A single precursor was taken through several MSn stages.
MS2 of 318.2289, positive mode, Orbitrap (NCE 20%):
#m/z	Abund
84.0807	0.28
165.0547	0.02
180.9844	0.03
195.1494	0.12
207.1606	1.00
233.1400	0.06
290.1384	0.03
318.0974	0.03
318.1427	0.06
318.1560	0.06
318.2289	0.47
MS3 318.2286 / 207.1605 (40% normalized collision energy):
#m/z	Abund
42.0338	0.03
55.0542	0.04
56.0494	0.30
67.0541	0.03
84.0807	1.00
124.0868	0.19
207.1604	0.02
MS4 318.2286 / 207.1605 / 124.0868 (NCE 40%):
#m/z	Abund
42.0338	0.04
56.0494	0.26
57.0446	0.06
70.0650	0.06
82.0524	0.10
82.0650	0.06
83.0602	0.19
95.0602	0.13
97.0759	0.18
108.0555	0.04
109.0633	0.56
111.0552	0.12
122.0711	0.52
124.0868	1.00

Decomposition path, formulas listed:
C17H28N5O+, minus C6H9NO gives C11H19N4+, minus C5H9N gives C6H10N3+
Adduct: [M+H]+
Formula: C17H27N5O
Smiles: Cc1cnc(N(C)C2CCCN(C(=O)NC3CCCC3)C2)nc1
